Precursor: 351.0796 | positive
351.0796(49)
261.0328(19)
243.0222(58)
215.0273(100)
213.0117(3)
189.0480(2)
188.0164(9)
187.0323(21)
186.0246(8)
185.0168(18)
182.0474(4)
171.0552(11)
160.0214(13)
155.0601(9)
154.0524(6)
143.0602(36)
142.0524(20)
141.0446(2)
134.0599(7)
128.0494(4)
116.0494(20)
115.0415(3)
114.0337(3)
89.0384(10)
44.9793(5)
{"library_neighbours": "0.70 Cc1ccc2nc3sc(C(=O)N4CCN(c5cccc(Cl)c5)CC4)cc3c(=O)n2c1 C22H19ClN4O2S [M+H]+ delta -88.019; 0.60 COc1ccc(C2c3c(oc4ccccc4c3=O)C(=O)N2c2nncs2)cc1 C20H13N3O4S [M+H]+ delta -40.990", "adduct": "[M+H]+", "candidate_formulas": "C19H14N2O3S (-0.5 ppm), C12H19F4O3PS (-1.5 ppm), C14H17F2O6P (-2.2 ppm), C9H20FN2O7PS (+3.0 ppm), C10H14F4N2O7 (-4.0 ppm); 62 CHNOPSFCl formulas within 5 ppm", "formula": "C19H14N2O3S", "rdbe": "14", "smiles": "Cc1cccc(OC(=O)c2sc3nc(-c4ccco4)ccc3c2N)c1", "instrument": "Orbitrap ID-X, MSn scans merged into one pseudo-MS2", "collision_energy": "NCE 20/30/40/60 merged"}
